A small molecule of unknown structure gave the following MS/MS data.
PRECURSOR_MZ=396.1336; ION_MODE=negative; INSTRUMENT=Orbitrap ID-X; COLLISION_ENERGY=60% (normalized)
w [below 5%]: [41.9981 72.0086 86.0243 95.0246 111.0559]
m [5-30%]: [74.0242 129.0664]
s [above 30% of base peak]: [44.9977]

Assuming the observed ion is [M+HCOO]-, M is 396.1336 - 44.9982 = 351.1354 Da.
Taking C17H22ClN3O3 from the 32 candidates at 5 ppm (+1.2 ppm error, RDBE 8).
My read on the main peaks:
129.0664 C5H9N2O2-, loss of C13H14ClNO3
74.0242 C2H4NO2-, loss of C16H19ClN2O3
41.9981 CNO-, loss of C17H23ClN2O4; cyanate
For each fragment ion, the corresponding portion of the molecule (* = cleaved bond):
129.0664 *N1CCOC(C(N)=O)C1
74.0242 *OC(*)C(N)=O
Verdict: NC(=O)C1CN(C(=O)NCC2(c3ccc(Cl)cc3)CCC2)CCO1 (formula C17H22ClN3O3).
